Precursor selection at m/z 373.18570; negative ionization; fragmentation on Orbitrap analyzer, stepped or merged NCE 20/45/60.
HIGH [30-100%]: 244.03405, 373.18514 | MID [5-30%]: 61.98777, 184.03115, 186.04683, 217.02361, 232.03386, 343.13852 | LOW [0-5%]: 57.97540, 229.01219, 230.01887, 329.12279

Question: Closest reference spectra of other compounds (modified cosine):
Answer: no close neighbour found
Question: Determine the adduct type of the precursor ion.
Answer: [M-H]-
Question: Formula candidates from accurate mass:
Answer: C19H29ClF2N2O (-1.8 ppm), C20H27FN4S (-2.9 ppm), C22H30O3S (+3.8 ppm), C12H28F2N6O3S (+4.8 ppm); 34 CHNOPSFCl formulas within 5 ppm
Question: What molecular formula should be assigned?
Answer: C20H27FN4S
Question: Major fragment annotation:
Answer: 343.13852 C18H20FN4S-, 244.03405 C12H7FN3S-, 217.02361 C11H6FN2S-
Question: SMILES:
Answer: CCN(CC)CCCC(C)Nc1c(C#N)c(SC)nc2ccc(F)cc12
